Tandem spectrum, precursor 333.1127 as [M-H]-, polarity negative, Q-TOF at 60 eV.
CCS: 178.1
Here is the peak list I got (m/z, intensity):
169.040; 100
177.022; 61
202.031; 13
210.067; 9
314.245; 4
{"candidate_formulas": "C16H19ClN4O2 (+1.0 ppm), C10H23FN2O7S (-3.1 ppm), C12H25Cl2FN2O3 (-7.9 ppm), C15H20F2O6 (-8.4 ppm); 76 CHNOPSFCl formulas within 10 ppm", "formula": "C16H19ClN4O2", "smiles": "CCN(C)C(=O)C(C)NC(=O)c1c[nH]nc1-c1ccccc1Cl"}
